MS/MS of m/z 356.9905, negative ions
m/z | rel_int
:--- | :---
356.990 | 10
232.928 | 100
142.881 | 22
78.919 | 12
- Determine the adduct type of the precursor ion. [M-H]-
- Which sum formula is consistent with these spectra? C13H15BrN2O3S
- Any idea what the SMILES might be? CCc1onc(C)c1NS(=O)(=O)c1cc(C)ccc1Br
- Instrument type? Bruker timsTOF Pro 2
- Which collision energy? 20 eV
- CCS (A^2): 165.5
